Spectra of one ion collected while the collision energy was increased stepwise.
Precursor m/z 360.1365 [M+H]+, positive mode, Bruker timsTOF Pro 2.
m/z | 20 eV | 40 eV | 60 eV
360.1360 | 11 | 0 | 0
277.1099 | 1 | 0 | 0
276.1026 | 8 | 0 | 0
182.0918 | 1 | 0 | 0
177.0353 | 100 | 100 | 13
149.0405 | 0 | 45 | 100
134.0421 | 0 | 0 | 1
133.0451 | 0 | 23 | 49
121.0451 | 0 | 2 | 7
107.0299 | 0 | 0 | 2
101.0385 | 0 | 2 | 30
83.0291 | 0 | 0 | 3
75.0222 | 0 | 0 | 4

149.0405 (C9H6FO+) becomes the base peak at high energy, while 177.0353 (C10H6FO2+) holds that role at low energy.
formula	C18H18FN3O4
smiles	COC1CC(c2nnc(C)o2)N(C(=O)C2=Cc3cc(F)ccc3OC2)C1
